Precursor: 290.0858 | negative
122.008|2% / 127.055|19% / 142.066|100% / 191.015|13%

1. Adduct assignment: [M-H]-
2. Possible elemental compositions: C15H17NO3S (+0.6 ppm), C11H17NO8 (-8.0 ppm), C7H13F4N5O3 (-8.2 ppm); 32 CHNOPSFCl formulas within 10 ppm
3. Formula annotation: C15H17NO3S
4. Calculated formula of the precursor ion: C15H16NO3S-
5. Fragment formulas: 127.055 C10H7-
6. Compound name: N-[(oxolan-2-yl)methyl]naphthalene-2-sulfonamide
7. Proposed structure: O=S(=O)(NCC1CCCO1)c1ccc2ccccc2c1
8. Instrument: Bruker timsTOF Pro 2
9. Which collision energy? 40 eV
10. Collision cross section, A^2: 170.1
